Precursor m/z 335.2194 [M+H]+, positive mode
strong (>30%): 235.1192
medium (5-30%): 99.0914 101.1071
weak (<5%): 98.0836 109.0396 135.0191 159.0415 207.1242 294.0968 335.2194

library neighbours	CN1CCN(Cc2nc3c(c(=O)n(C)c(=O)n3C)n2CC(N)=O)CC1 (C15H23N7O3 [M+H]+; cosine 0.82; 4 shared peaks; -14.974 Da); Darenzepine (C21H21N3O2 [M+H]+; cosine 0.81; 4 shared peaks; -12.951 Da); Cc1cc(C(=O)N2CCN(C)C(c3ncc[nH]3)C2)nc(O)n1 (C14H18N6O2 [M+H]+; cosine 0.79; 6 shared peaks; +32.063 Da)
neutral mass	334.2117
formula	C16H26N6O2
fragments	235.1192 C11H15N4O2+, 101.1071 C5H13N2+, 99.0914 C5H11N2+
smiles	CN1CCN(C(=O)Cc2[nH]ncc2C(=O)N2CCN(C)CC2)CC1
instrument	Orbitrap ID-X
collision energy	NCE 30%
